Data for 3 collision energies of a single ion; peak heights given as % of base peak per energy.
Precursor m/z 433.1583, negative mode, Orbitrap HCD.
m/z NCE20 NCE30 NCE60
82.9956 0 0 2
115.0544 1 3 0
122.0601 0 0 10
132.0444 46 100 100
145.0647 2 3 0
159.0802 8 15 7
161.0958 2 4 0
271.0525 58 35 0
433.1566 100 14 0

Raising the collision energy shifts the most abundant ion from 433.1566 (C25H25N2O3S-) to 132.0444 (C8H6NO-).
PRECURSOR_TYPE:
[M-H]-
For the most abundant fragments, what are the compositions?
159.0802 C11H11O-, 132.0444 C8H6NO-
What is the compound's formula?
C25H26N2O3S
Best-matching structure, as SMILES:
O=C(Cc1ccc(NC(=O)C2(c3ccccc3)CCOCC2)cc1)NCc1cccs1
